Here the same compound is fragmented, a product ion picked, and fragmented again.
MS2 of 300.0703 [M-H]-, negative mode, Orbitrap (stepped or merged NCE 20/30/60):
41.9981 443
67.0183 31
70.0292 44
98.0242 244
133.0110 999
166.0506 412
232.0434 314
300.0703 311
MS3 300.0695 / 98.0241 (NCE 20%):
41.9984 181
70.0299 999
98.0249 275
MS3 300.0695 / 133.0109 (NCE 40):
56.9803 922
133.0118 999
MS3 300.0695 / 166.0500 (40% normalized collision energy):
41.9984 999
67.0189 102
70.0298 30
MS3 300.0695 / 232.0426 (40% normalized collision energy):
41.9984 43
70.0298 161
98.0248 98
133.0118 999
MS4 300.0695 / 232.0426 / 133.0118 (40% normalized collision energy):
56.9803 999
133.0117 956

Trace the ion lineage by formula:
C16H14NO3S-, minus C12H10OS gives C4H4NO2-
C16H14NO3S-, minus C8H9NO3 gives C8H5S-
C16H14NO3S-, minus C8H6S gives C8H8NO3-
C16H14NO3S-, minus C4H4O gives C12H10NO2S-, minus C4H5NO2 gives C8H5S-
Question: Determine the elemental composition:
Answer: C16H15NO3S
Question: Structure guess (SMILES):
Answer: c1coc(C(C)(O)CNC(=O)c2cc3ccccc3s2)c1
Question: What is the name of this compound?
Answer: N-[2-(furan-2-yl)-2-hydroxypropyl]-1-benzothiophene-2-carboxamide
